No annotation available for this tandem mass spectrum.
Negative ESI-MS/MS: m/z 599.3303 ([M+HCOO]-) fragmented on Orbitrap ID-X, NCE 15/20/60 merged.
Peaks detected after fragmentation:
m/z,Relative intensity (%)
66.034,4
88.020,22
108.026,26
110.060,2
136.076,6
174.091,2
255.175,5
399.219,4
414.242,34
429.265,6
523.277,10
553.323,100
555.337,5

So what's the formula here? C33H44F2N2O3
Compound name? Omaveloxolone
Canonical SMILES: CC1(C)CCC2(NC(=O)C(C)(F)F)CCC3(C)C(C(=O)C=C4C5(C)C=C(C#N)C(=O)C(C)(C)C5CCC43C)C2C1
